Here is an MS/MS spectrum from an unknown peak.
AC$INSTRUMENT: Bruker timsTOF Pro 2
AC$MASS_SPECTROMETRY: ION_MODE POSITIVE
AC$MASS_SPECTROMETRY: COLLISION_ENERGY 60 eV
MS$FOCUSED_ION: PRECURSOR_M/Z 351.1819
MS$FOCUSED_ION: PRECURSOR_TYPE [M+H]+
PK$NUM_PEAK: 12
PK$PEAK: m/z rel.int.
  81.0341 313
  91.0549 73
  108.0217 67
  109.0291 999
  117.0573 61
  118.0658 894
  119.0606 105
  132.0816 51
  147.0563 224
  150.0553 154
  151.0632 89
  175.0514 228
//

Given [M+H]+, one obtains M = 351.1819 - 1.0073 = 350.1746 Da.
Tolerance 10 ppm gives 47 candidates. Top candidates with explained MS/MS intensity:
C20H22N4O2 +1.0 ppm, 100%
C17H23FN4O3 -2.3 ppm, 100%
C18H27N2O3P -3.7 ppm, 100%
C19H27ClN2O2 -4.2 ppm, 100%
Tied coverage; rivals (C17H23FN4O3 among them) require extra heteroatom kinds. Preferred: C20H22N4O2, +1.0 ppm, RDBE 12.
Explained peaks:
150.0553 C8H8NO2+, loss of C12H15N3
147.0563 C8H7N2O+, loss of C12H16N2O
132.0816 C9H10N+, loss of C11H13N3O2
119.0606 C7H7N2+, loss of C13H16N2O2
118.0658 C8H8N+, loss of C12H15N3O2
117.0573 C8H7N+, loss of C12H16N3O2
109.0291 C6H5O2+, loss of C14H18N4
91.0549 C7H7+, loss of C13H16N4O2; benzyl/tropylium
81.0341 C5H5O+, loss of C15H18N4O
Cleavage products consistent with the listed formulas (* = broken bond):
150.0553 *CCNC(=O)c1ccoc1C*
132.0816 *N1c2ccccc2CC1C
118.0658 *C1Cc2ccccc2N1*
117.0573 *C1Cc2ccccc2N1*
Identification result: N-[2-(1H-imidazol-1-yl)ethyl]-2-[(2-methyl-2,3-dihydro-1H-indol-1-yl)methyl]furan-3-carboxamide (C20H22N4O2) with SMILES CC1Cc2ccccc2N1Cc1occc1C(=O)NCCn1ccnc1.
